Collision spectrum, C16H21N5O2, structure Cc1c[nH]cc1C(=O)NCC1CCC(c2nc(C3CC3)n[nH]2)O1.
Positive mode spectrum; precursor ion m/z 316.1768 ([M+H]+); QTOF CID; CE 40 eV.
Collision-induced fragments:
dominant [above 30% of base peak]: 209.1404 192.1135 174.1033 108.0445
intermediate [5-30%]: 191.1297 164.1184 162.1028 148.0874 136.0881 110.0715 100.0760
minor [below 5%]: 150.1028 138.0664 95.0605 82.0653 80.0496
CCS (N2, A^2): 175.5
